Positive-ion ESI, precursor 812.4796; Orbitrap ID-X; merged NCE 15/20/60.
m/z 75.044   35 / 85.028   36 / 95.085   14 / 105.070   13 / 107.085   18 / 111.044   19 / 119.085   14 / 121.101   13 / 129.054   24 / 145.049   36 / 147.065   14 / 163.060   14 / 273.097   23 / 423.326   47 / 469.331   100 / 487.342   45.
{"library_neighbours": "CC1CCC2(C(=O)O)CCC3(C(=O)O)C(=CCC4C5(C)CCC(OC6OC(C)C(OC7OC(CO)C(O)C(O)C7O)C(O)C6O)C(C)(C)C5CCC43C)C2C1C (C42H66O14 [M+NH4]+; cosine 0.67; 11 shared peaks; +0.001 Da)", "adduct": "[M+NH4]+", "formula": "C42H66O14", "class": "Terpene glycosides", "np_class": "Terpenoids > Triterpenoids > Ursane and Taraxastane triterpenoids", "smiles": "CC1CCC2(C(=O)O)CCC3(C(=O)O)C(=CCC4C5(C)CCC(OC6OC(C)C(O)C(OC7OC(CO)C(O)C(O)C7O)C6O)C(C)(C)C5CCC43C)C2C1C", "name": "Quinovic acid glycoside 2"}
